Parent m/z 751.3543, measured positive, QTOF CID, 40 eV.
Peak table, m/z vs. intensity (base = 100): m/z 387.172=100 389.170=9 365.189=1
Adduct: [2M+Na]+
What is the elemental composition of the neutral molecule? C19H28N2O3S
